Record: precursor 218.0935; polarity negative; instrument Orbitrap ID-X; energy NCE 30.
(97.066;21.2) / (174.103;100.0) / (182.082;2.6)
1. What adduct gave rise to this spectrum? [M-H]-
2. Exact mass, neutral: 219.1008
3. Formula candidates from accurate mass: C11H13N3O2 (0.0 ppm), C6H14ClN7 (+3.9 ppm)
4. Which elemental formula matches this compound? C11H13N3O2
5. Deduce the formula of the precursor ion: C11H12N3O2-
6. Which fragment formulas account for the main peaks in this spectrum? 174.103 C10H12N3-
7. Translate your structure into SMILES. CCC(C)n1ncc2cc(C(=O)O)cnc21
